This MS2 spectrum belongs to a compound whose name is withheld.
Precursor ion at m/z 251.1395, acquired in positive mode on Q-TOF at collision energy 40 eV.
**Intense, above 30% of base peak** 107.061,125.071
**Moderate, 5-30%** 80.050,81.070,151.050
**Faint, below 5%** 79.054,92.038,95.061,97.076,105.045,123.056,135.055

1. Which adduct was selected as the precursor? [M+H]+
2. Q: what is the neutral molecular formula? C13H18N2O3
3. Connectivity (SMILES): Cc1ccc(NC(=O)C(C)(O)C2CCC2)c(O)n1
